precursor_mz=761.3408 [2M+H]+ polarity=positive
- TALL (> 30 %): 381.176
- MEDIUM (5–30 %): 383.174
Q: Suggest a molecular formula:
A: C21H24N4OS
Q: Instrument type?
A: Bruker timsTOF Pro 2
Q: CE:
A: 20 eV
Q: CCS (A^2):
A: 279.0
